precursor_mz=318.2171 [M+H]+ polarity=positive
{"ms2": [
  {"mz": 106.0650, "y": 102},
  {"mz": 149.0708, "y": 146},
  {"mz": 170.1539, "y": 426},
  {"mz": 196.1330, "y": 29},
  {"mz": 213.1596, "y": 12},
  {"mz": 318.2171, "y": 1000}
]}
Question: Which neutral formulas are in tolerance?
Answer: C8H25F2N9O2 (-0.3 ppm), C13H28ClN7 (+1.1 ppm), C18H27N3O2 (-1.6 ppm), C11H27N9S (-3.7 ppm); 6 CHNOPSFCl formulas within 5 ppm
Question: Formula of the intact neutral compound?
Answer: C18H27N3O2
Question: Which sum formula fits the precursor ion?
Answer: C18H28N3O2+
Question: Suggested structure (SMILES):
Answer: O=C(NCCc1cccnc1)N1CCC(C2CCOCC2)CC1
Question: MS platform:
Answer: Orbitrap ID-X
Question: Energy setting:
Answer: NCE 20
